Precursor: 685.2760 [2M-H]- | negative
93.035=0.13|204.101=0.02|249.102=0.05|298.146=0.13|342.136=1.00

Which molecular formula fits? C19H21NO5
What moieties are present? carboxylic acid, amide, benzene ring, pyrrolidine, furan
Output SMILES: C(=O)(c1cc(COc2ccccc2)c(C)o1)N1CCC(C)(C(=O)O)C1
Substance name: 3-methyl-1-[5-methyl-4-(phenoxymethyl)furan-2-carbonyl]pyrrolidine-3-carboxylic acid
Instrument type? Bruker timsTOF Pro 2
Energy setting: stepped 20/40/60 eV
CCS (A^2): 255.6
